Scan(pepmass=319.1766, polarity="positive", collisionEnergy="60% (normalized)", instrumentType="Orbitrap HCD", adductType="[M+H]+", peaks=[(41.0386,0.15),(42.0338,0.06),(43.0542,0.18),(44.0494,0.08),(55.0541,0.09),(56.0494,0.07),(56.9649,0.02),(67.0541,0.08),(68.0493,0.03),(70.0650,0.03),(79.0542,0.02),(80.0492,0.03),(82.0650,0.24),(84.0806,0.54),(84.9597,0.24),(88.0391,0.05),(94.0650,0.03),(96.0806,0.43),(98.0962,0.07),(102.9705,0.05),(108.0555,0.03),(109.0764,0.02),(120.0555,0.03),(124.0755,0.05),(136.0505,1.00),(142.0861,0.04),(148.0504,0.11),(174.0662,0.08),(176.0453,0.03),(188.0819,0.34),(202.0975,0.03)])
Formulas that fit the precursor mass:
C16H22N4O3 (+0.4 ppm), C13H26ClF3N2O (+2.4 ppm), C11H25F3N4OS (-2.5 ppm); 14 CHNOPSFCl formulas within 5 ppm
Formula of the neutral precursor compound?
C16H22N4O3
What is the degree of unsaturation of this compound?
8
Connectivity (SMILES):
CCCOCC(=O)N1CCC(n2c(=O)[nH]c3cccnc32)CC1
